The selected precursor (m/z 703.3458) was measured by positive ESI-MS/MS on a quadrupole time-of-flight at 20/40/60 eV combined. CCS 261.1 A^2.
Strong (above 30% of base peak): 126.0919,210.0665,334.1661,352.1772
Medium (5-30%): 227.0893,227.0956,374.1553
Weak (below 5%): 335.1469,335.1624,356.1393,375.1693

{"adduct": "[2M+H]+", "formula": "C19H21N5O2", "fragments": "352.1772 C19H22N5O2+, 334.1661 C19H20N5O+, 210.0665 C12H8N3O+", "smiles": "n1(-c2cccc(C#N)c2)nc(C(=O)NC2CCC(=O)NC2(C)C)cc1C", "name": "1-(3-cyanophenyl)-N-(2,2-dimethyl-6-oxopiperidin-3-yl)-5-methyl-1H-pyrazole-3-carboxamide"}
